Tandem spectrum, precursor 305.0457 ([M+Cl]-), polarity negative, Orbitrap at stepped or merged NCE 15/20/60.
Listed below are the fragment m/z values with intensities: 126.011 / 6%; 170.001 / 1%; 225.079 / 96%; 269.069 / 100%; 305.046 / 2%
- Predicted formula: C12H15ClN2O3
- Structural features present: carboxylic acid; urea; benzene ring; aryl chloride
- Can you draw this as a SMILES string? CC(C)(C)NC(=O)Nc1ccc(Cl)c(C(=O)O)c1
